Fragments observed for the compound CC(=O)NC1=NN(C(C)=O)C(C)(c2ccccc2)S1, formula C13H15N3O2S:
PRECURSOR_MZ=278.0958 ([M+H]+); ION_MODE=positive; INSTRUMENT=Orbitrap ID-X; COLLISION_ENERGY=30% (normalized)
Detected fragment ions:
high, 30-100%: 100.051 [C3H6N3O+]. mid, 5-30%: 83.024 [C3H3N2O+], 137.042 [C8H9S+], 177.049 [C9H9N2S+], 194.075 [C9H12N3S+]. low, 0-5%: 57.045 [C2H5N2+], 116.028 [C3H6N3S+], 118.065 [C8H8N+], 142.061 [C5H8N3O2+], 158.038 [C5H8N3OS+], 177.103, 236.086 [C11H14N3OS+].
